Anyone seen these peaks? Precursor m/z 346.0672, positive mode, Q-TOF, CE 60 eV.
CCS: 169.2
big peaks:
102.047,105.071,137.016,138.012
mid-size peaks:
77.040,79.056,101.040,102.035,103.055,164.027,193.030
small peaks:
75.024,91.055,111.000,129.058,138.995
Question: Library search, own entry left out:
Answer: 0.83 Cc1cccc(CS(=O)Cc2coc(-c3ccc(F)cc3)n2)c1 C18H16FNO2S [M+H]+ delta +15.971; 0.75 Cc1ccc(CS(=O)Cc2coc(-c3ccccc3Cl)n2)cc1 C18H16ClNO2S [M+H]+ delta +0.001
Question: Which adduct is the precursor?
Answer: [M+H]+
Question: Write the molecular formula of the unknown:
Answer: C18H16ClNO2S
Question: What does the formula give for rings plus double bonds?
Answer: 11
Question: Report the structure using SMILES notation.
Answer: Cc1cccc(CS(=O)Cc2coc(-c3ccccc3Cl)n2)c1
